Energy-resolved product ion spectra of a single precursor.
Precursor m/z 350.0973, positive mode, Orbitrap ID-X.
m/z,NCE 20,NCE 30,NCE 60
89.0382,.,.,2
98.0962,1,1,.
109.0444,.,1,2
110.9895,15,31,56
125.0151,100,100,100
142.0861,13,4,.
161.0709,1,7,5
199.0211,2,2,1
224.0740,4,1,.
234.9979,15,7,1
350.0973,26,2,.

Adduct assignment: [M+H]+
Top-ranked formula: C18H20ClNO2S
Resolved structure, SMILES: O=C(c1ccsc1)N1CCC(COCc2ccc(Cl)cc2)CC1
